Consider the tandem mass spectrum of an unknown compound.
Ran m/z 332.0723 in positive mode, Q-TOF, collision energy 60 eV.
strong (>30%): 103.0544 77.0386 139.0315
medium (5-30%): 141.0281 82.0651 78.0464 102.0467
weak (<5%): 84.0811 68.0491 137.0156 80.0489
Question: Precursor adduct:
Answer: [M+H]+
Question: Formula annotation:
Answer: C14H18ClNO4S
Question: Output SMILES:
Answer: Cc1cc(S(=O)(=O)N2CCC(C(=O)O)CC2)c(C)cc1Cl
